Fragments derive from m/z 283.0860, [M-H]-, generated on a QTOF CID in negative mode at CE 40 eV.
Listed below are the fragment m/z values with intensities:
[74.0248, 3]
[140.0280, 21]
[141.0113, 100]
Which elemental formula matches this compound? C13H17ClN2O3. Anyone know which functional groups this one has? amide; benzene ring; aryl chloride. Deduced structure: c1(Cl)ccc(OCC(=O)NC(C)CC(N)=O)c(C)c1.
